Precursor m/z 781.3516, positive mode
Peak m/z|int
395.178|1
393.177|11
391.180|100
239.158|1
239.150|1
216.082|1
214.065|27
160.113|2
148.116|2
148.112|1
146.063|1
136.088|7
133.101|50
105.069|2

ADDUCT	[2M+H]+
FORMULA	C19H26N4O3S
FRAGMENTS	214.065 C8H12N3O2S+; 136.088 C7H10N3+; 133.101 C10H13+
RDBE	9
SMILES	CC(C)c1ccc(CNC(=O)C2c3cnn(C)c3CCN2S(C)(=O)=O)cc1
INSTRUMENT	Bruker timsTOF Pro 2
COLLISION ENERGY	60 eV
CCS	278.9
